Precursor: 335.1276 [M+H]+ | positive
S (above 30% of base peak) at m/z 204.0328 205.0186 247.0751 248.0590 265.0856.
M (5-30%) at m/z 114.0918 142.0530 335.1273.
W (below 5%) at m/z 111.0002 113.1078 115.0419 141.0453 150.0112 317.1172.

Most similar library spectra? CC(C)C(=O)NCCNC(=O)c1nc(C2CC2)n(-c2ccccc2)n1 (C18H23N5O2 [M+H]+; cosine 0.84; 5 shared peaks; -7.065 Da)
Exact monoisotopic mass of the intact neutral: 334.1197
Formulas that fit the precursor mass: C16H19ClN4O2 (+2.0 ppm), C14H20F6S (+4.0 ppm), C14H18ClF3N4 (+9.3 ppm); 74 CHNOPSFCl formulas within 10 ppm
Which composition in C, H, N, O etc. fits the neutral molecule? C16H19ClN4O2
Peak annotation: 265.0856 C12H14ClN4O+, 248.0590 C12H11ClN3O+, 247.0751 C12H12ClN4+, 205.0186 C10H6ClN2O+, 204.0328 C10H7ClN3+, 142.0530 C9H6N2+, 141.0453 C9H5N2+, 114.0918 C6H12NO+
Which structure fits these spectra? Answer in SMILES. CC(C)C(=O)NCCNC(=O)c1ccn(-c2cccc(Cl)c2)n1
Instrument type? Bruker timsTOF Pro 2
CE: 20/40/60 eV combined
Collision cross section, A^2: 185.9
